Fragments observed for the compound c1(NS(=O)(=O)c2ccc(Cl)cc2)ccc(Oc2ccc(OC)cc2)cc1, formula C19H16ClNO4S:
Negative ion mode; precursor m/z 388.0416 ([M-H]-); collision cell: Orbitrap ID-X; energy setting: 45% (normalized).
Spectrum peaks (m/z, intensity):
122.024	339
174.962	539	C6H4ClO2S-
264.996	533
280.991	99
316.019	160
344.014	87	C17H11ClNO3S-
373.017	999	C18H12ClNO4S-
388.041	249	C19H15ClNO4S-
